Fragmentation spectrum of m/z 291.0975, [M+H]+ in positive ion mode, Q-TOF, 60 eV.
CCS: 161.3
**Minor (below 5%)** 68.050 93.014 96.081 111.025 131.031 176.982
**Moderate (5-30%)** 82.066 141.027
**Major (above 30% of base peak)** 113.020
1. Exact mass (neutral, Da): 290.0901
2. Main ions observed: 113.020 C6H3F2+, 82.066 C5H8N+
3. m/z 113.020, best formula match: C6H3F2+
4. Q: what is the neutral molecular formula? C12H16F2N2O2S
5. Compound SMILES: CNCC1CCN(S(=O)(=O)c2ccc(F)c(F)c2)C1
